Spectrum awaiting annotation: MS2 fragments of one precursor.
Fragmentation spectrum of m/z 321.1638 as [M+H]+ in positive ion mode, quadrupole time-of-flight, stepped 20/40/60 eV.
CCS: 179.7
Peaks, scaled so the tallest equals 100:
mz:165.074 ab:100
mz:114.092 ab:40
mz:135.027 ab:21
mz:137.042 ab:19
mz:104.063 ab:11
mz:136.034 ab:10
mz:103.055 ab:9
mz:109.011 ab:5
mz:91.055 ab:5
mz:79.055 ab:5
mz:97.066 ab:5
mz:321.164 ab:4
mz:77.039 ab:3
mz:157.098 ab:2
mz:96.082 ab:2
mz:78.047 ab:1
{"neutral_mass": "320.1558", "precursor_ion": "C17H25N2O2S+", "fragments": "165.074 C10H13S+; 137.042 C8H9S+; 136.034 C8H8S+; 135.027 C8H7S+; 114.092 C6H12NO+; 109.011 C6H5S+; 104.063 C8H8+; 103.055 C8H7+", "diagnostic_ions": "91.055 = benzyl/tropylium; 77.039 = phenyl", "formula": "C17H24N2O2S", "rdbe": "7", "groups": "urea; thioether; benzene ring", "smiles": "CCSc1ccc(C(C)NC(=O)NC2CC3CCC2O3)cc1", "name": "1-{1-[4-(ethylsulfanyl)phenyl]ethyl}-3-{7-oxabicyclo[2.2.1]heptan-2-yl}urea"}
